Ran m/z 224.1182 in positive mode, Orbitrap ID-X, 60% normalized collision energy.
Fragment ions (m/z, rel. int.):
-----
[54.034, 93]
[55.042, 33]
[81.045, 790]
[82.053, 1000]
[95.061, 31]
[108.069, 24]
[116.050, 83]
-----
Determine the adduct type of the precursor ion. [M+H]+. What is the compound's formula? C14H13N3. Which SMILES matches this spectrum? c1cc(C2CCCc3cncn32)ccc1C#N. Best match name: Fadrozole.
